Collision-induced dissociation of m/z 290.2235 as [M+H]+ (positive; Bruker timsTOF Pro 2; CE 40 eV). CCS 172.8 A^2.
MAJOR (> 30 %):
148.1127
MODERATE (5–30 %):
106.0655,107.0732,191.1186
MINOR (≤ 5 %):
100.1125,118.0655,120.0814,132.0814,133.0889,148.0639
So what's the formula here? C17H27N3O. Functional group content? urea, pyridine. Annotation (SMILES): CCC1(C)CN(C(=O)NC(c2ncccc2C)C(C)C)C1.
